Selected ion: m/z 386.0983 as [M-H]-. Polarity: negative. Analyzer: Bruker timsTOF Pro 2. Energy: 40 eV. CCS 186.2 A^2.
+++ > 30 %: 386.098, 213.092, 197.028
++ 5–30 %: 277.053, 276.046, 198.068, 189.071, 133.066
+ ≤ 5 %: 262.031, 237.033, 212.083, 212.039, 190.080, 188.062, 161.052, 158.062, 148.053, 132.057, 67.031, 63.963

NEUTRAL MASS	387.1053
FRAGMENTS	276.046 C12H10N3O3S-, 197.028 C9H9O3S-, 133.066 C9H9O-
FORMULA	C19H18FN3O3S
GROUPS	aniline nitrogen, sulfonamide, benzene ring, pyrazole, aryl fluoride
SMILES	C(c1ccc(F)cc1)n1nccc1NS(=O)(=O)c1ccc2c(c1)CC(C)O2
